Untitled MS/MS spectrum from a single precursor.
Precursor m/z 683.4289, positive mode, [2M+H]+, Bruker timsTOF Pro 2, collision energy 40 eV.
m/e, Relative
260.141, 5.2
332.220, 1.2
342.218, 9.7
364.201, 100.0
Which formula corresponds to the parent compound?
C20H27N3O2
Structure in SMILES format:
Cc1ccccc1C(C)Cc1nc(CC(=O)NC2CCCCC2)no1
